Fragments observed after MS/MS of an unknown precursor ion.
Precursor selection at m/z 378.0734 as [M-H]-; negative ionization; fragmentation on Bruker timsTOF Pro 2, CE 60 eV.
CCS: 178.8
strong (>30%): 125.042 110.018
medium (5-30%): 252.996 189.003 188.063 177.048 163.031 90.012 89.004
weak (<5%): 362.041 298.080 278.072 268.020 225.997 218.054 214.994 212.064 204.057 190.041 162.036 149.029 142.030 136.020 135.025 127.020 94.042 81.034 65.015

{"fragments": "189.003 C7H6FO3S-; 188.063 C10H7FN3-; 89.004 C6HO-", "formula": "C17H15F2N3O3S", "rdbe": "11", "smiles": "COc1cc(S(=O)(=O)Nc2ccnn2Cc2ccc(F)cc2)ccc1F"}
